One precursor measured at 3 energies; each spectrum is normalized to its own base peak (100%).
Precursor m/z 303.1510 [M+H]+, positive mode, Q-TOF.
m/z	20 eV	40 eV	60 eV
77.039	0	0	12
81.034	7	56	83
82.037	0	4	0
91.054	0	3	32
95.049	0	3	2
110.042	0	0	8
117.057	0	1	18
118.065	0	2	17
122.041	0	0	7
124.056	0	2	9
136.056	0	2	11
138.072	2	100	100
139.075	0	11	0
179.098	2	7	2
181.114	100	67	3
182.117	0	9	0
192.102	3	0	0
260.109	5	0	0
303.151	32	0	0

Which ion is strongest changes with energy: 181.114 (C10H14FN2+) at the low end, 138.072 (C8H9FN+) at the high end.
Fragments: 181.114 C10H14FN2+; 138.072 C8H9FN+; 136.056 C8H7FN+; 118.065 C8H8N+; 117.057 C8H7N+; 81.034 C5H5O+; 77.039 C6H5+
Formula: C17H19FN2O2
Smiles: Fc1ccccc1N1CCN(C(=O)CCc2ccco2)CC1
